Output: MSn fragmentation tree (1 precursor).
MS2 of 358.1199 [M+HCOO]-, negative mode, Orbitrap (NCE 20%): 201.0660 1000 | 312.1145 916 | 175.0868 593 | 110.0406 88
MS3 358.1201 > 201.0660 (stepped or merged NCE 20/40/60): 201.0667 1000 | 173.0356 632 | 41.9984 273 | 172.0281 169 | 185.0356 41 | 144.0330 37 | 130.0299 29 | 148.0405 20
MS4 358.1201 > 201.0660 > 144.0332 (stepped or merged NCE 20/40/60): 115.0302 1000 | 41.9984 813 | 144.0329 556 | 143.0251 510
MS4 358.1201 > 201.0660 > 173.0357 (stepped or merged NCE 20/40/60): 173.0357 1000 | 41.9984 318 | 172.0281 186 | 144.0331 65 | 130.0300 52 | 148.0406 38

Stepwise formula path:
C18H17FN3O4- -(C7H8FNO2)-> C11H9N2O2- -(C3H5O)-> C8H4N2O-
C18H17FN3O4- -(C7H8FNO2)-> C11H9N2O2- -(C2H4)-> C9H5N2O2-
Q: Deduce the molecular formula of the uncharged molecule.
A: C17H16FN3O2
Q: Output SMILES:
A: CCN1C(=O)Cc2cc(NC(=O)Nc3ccc(F)cc3)ccc21
